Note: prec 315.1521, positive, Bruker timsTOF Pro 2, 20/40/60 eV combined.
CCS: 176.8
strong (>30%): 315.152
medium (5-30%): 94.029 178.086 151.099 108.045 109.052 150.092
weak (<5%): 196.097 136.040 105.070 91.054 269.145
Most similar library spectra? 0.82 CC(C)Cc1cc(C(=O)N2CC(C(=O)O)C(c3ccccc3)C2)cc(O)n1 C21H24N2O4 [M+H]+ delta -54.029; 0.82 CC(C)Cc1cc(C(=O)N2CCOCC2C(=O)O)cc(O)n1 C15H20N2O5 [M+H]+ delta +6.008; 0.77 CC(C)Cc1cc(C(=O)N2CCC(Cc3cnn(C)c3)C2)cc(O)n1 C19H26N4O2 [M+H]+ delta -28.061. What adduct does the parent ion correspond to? [M+H]+. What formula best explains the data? C15H20F2N2O3. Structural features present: amide; alcohol; pyridine; pyrrolidine. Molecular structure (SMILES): CC(C)Cc1cc(C(=O)N2CC(F)(F)CC2CO)cc(O)n1.
